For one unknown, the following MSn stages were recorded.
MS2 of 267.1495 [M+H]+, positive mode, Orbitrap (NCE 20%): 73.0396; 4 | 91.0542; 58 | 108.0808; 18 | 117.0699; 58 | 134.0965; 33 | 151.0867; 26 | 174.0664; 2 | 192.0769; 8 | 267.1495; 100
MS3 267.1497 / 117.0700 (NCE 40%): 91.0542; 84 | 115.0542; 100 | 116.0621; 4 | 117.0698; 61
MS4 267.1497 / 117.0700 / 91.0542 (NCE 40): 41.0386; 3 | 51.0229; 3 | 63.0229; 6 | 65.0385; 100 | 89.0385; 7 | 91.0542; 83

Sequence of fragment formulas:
C17H19N2O+, minus C8H10N2O gives C9H9+, minus C2H2 gives C7H7+
Q: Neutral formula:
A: C17H18N2O
Q: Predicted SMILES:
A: O=C(NCc1ccccc1)NC1Cc2ccccc2C1
